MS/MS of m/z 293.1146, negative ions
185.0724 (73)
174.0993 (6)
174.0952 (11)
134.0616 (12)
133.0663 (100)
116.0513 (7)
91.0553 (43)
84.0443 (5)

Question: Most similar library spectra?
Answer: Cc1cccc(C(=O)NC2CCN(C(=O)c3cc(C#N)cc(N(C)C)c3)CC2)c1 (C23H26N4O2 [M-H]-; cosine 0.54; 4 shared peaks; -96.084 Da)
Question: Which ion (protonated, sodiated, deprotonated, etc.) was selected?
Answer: [M-H]-
Question: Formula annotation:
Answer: C14H18N2O5
Question: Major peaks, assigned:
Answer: 185.0724 C11H9N2O-, 134.0616 C8H8NO-, 116.0513 C8H6N-, 91.0553 C7H7-, 84.0443 C4H6NO-
Question: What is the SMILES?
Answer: COCC(C)(NC(=O)c1ccc(C)c(C(=O)O)c1)C(N)=O
Question: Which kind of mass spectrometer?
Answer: Bruker timsTOF Pro 2
Question: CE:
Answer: 60 eV
Question: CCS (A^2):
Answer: 175.3
